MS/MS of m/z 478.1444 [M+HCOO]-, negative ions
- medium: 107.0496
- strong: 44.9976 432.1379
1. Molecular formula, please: C24H23N3O3S
2. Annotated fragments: 432.1379 C24H22N3O3S-, 107.0496 C7H7O-
3. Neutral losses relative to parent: CH2O2 (formic acid from the adduct) to 432.1379
4. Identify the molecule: N-[(6-ETHYL-5-OXO-5,6-DIHYDROPYRIDO[2,3-B][1,5]BENZOTHIAZEPIN-9-YL)METHYL]-2-(3-METHYLPHENOXY)ACETAMIDE
5. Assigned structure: CCN1C(=O)c2cccnc2Sc2cc(CNC(=O)COc3cccc(C)c3)ccc21
6. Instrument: Orbitrap ID-X
7. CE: NCE 15
